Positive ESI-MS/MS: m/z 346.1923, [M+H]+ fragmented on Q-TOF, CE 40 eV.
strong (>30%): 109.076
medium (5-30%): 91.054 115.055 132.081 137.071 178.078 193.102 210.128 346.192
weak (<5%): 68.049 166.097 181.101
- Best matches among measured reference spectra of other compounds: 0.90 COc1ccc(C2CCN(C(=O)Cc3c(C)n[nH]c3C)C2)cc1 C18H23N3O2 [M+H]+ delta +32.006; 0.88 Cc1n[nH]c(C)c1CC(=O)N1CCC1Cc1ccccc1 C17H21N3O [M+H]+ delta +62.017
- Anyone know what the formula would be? C22H23N3O
- Identify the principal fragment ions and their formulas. 210.128 C15H16N+; 193.102 C15H13+; 178.078 C14H10+; 137.071 C7H9N2O+; 132.081 C9H10N+; 115.055 C9H7+; 109.076 C6H9N2+; 91.054 C7H7+
- Proposed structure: Cc1nn(C)cc1CC(=O)N1CCc2ccccc2C1c1ccccc1
